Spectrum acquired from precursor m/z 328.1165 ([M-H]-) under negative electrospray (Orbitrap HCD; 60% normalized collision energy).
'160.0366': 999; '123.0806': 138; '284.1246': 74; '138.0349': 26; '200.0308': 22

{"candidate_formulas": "C22H19NS (-0.1 ppm), C16H18F3NO3 (-0.3 ppm), C12H17F2N7S (+1.1 ppm), C8H21Cl2N9O (-2.5 ppm), C11H16FN7O4 (-3.0 ppm); 28 CHNOPSFCl formulas within 5 ppm", "formula": "C16H18F3NO3", "smiles": "O=C(O)CC1(CC(=O)Nc2ccc(C(F)(F)F)cc2)CCCC1"}
